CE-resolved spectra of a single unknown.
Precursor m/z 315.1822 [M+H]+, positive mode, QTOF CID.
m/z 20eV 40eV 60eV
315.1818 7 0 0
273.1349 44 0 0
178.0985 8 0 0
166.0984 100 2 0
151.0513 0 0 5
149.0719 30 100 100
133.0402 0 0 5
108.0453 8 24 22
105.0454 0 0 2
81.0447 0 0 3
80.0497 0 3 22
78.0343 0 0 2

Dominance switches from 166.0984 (C8H12N3O+) to 149.0719 (C8H9N2O+) across the collision energy range.
Question: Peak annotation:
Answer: 273.1349 C14H17N4O2+; 166.0984 C8H12N3O+; 149.0719 C8H9N2O+; 108.0453 C6H6NO+; 80.0497 C5H6N+
Question: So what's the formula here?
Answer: C17H22N4O2
Question: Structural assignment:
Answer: CC(C)Oc1ccc(CNC(=O)c2cc(C3CC3)n(C)n2)cn1
